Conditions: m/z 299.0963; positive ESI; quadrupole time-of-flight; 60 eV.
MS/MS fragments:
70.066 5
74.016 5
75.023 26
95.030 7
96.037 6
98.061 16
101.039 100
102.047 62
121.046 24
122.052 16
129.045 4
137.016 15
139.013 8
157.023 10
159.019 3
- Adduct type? [M+H]+
- Give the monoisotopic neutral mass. 298.0884
- Which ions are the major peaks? 102.047 C8H6+; 101.039 C8H5+; 75.023 C6H3+
- Give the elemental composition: C14H16ClFN2O2
- Molecular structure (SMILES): c1c(Cl)ccc(F)c1C(C)NC(=O)C1CCCC(=O)N1
